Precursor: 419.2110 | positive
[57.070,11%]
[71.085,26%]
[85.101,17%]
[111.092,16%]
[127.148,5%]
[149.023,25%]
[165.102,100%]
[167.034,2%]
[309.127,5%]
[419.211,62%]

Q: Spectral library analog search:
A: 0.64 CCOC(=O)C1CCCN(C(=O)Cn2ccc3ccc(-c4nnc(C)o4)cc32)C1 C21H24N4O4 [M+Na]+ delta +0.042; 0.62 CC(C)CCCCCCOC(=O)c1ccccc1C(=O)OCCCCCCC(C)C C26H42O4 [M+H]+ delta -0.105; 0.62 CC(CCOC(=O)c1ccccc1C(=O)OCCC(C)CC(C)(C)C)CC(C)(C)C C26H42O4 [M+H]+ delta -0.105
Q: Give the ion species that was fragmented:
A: [M+H]+
Q: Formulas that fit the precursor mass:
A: C21H30N4O3S (-0.3 ppm), C17H33ClF2N2O5 (-2.1 ppm), C19H37Cl2FO4 (-3.8 ppm), C19H35N2O4PS (-4.3 ppm); 62 CHNOPSFCl formulas within 5 ppm
Q: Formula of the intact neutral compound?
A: C21H30N4O3S
Q: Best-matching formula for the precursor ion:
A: C21H31N4O3S+
Q: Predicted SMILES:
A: Cc1ccc(S(=O)(=O)N2CCN(C(=O)CCn3nc(C)c(C)c3C)CC2)cc1C
Q: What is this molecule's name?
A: 1-[(3,4-dimethylphenyl)sulfonyl]-4-[3-(3,4,5-trimethyl-1H-pyrazol-1-yl)propanoyl]piperazine
Q: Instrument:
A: Orbitrap ID-X
Q: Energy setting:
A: NCE 20
